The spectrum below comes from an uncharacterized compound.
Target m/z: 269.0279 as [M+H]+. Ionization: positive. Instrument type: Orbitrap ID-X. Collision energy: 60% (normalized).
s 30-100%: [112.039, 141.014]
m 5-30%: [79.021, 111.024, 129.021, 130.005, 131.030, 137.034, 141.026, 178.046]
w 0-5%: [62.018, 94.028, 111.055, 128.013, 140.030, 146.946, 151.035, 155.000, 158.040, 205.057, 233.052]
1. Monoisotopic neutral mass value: 268.0215
2. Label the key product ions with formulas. 233.052 C12H7F2N2O+, 155.000 C6H4ClN2O+, 141.014 C7H3F2O+, 140.030 C7H4F2N+, 129.021 C5H6ClN2+
3. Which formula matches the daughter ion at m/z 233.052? C12H7F2N2O+
4. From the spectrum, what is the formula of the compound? C12H7ClF2N2O
5. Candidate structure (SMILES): O=C(Nc1ccc(Cl)nc1)c1ccc(F)c(F)c1
